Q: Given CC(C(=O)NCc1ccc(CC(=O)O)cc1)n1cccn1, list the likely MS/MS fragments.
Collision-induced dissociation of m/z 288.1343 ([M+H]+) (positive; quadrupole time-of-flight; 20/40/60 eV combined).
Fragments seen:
288.134 <11> "C15H18N3O3+"
149.060 <100> "C9H9O2+"
140.082 <12> "C6H10N3O+"
107.049 <64> "C7H7O+"
105.070 <21> "C8H9+"
103.055 <9> "C8H7+"
79.054 <11> "C6H7+"
77.039 <17> "C6H5+"
